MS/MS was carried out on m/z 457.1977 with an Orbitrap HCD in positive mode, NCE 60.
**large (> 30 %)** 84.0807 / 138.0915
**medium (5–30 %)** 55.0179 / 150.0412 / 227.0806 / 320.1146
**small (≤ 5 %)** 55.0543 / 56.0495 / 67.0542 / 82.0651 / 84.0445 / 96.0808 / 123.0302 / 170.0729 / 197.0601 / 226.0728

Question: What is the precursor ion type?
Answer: [M+H]+
Question: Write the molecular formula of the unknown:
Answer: C25H24N6O3
Question: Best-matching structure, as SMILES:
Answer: C=CC(=O)N1CCCC(n2c(=O)n(-c3ccc(Oc4ccccc4)cc3)c3c(N)ncnc32)C1
